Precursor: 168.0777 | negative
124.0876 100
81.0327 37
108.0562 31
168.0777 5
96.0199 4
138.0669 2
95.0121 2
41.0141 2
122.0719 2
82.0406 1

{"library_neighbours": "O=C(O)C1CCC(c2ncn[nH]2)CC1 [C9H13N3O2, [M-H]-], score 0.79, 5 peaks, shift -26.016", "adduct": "[M-H]-", "formula": "C7H11N3O2", "smiles": "CC(C)C(C(=O)O)c1ncn[nH]1", "instrument": "Orbitrap ID-X", "collision_energy": "NCE 15/20/60 merged"}
